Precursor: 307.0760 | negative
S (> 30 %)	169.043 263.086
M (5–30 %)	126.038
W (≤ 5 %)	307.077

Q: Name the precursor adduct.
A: [M-H]-
Q: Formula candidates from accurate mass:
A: C14H16N2O4S (+0.6 ppm), C9H19F2O7P (-1.2 ppm), C15H12N6S (-3.7 ppm), C9H11F3N6O3 (-3.9 ppm), C8H17N6O3PS (+4.0 ppm); 64 CHNOPSFCl formulas within 10 ppm
Q: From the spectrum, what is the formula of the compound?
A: C14H16N2O4S
Q: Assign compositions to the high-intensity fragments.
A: 263.086 C13H15N2O2S-; 169.043 C7H9N2OS-; 126.038 C6H8NS-
Q: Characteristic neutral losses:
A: CO2 (carbon dioxide) to 263.086
Q: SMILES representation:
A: CCc1nc(C)c(C(=O)NCc2cc(C)c(C(=O)O)o2)s1
Q: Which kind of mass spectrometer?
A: Bruker timsTOF Pro 2
Q: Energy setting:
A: 20 eV
Q: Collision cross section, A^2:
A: 182.8
